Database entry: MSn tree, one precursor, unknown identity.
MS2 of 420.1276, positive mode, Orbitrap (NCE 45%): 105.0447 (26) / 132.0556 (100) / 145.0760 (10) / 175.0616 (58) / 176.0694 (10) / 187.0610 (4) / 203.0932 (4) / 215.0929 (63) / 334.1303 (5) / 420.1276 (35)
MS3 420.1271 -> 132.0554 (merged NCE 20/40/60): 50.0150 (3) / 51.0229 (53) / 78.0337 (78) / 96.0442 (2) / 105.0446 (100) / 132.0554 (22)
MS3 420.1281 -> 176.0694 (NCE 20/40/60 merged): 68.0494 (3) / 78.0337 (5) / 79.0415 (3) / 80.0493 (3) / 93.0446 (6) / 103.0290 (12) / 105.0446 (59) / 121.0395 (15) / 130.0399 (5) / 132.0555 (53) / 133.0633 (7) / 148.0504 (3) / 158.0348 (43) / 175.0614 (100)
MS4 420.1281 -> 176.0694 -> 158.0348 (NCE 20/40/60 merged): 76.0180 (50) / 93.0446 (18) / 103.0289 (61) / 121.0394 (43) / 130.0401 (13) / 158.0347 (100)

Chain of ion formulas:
C19H17F3N5O3+ -(C12H11F3N2O3)-> C7H6N3+
C19H17F3N5O3+ -(C11H9F3NO2)-> C8H8N4O+ -(H4N)-> C8H4N3O+
{"adduct": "[M+H]+", "formula": "C19H16F3N5O3", "smiles": "O=C(Cn1nc(-c2cccnc2)n(C2CC2)c1=O)Nc1ccc(OC(F)(F)F)cc1"}
